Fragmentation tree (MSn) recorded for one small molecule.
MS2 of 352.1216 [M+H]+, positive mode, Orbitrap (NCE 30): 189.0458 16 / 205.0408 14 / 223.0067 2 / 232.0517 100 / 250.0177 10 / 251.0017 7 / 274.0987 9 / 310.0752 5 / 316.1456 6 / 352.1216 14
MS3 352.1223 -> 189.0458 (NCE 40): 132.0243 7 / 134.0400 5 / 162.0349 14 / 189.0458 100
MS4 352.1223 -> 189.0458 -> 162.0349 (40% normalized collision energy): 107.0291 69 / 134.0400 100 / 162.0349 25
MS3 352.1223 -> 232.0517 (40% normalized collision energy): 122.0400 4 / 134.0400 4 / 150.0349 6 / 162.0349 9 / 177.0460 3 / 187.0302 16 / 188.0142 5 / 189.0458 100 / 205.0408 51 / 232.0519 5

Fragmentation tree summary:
C17H20ClFN3O2+ -(C7H14ClNO)-> C10H6FN2O+ -(CHN)-> C9H5FNO+
C17H20ClFN3O2+ -(C6H13Cl)-> C11H7FN3O2+
{"formula": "C17H19ClFN3O2", "smiles": "CC(C)N(C(=O)c1cc(F)ccc1Oc1cncnc1Cl)C(C)C"}
